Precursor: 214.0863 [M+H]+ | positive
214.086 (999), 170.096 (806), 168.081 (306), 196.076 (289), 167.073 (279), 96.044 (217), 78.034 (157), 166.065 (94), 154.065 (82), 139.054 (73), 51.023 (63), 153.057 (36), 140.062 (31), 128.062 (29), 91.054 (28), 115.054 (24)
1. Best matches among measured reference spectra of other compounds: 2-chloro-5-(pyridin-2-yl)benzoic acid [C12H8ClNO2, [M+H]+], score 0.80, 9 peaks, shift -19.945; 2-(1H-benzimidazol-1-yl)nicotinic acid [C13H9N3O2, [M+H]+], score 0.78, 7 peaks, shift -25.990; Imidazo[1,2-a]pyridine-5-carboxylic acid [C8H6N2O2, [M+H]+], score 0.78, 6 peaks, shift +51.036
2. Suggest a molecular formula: C13H11NO2
3. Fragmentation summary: 196.076 C13H10NO+; 170.096 C12H12N+; 168.081 C12H10N+; 167.073 C12H9N+; 78.034 C5H4N+
4. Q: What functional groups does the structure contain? carboxylic acid, benzene ring, pyridine
5. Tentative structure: Cc1c(C(=O)O)cccc1-c1ccccn1
6. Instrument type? Orbitrap ID-X, MSn scans merged into one pseudo-MS2
7. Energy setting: stepped or merged NCE 20/40/45/60
